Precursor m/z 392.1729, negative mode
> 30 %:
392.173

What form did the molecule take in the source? [M-H]-. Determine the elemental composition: C21H23N5O3. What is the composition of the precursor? C21H22N5O3-. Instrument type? Orbitrap ID-X. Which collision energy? 20% (normalized).
